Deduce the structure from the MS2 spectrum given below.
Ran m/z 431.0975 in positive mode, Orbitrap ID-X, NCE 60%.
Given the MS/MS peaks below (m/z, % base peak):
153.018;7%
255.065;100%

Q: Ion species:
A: [M+H]+
Q: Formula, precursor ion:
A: C21H19O10+
Q: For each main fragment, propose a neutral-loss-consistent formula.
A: 255.065 C15H11O4+, 153.018 C7H5O4+
Q: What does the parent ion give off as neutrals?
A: C6H8O6 (an anhydro-hexuronic acid) to 255.065
Q: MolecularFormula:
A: C21H18O10
Q: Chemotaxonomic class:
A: Flavonoids / Flavonoid glycosides
Q: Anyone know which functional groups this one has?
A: carboxylic acid, phenol, alcohol, glycoside, benzene ring
Q: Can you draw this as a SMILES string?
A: O=C(O)C1OC(Oc2cc(O)c3c(=O)cc(-c4ccccc4)oc3c2)C(O)C(O)C1O
Q: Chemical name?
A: Chrysin 7-glucuronide
Q: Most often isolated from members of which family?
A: Lamiaceae
